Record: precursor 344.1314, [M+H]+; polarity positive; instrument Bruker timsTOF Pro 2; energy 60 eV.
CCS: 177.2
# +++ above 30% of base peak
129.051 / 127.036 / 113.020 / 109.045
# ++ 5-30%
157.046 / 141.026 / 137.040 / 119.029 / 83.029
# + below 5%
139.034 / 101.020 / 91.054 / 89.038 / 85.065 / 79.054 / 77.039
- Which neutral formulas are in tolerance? C11H23ClFN5O2S (-1.1 ppm), C12H21N7OS2 (-2.3 ppm), C16H19F2NO5 (+2.9 ppm); 61 CHNOPSFCl formulas within 10 ppm
- Provide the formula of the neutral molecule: C16H19F2NO5
- Ion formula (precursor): C16H20F2NO5+
- Telltale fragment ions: 109.045 = fluorobenzyl, 77.039 = phenyl
- Report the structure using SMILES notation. CC(Oc1ccc(F)c(F)c1)C(=O)N(CC(=O)O)C1CCOCC1
